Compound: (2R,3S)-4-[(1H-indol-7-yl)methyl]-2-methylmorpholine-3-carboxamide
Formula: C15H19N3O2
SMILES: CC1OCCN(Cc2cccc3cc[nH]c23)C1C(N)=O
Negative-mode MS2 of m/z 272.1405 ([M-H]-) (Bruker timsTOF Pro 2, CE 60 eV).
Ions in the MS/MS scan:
113.0749 3
116.0483 6
129.0583 87
130.0670 100
141.0467 10
143.0828 3
156.0819 3
157.0742 2
